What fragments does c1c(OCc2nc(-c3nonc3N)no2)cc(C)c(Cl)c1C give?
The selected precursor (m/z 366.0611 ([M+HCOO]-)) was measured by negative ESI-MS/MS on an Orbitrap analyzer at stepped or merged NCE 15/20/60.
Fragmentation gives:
41.9981	61
44.9978	441
107.0122	119
108.0201	55
109.0149	195
123.0075	124
155.0269	756
164.0204	34
165.0283	172
210.0312	29
320.0542	999
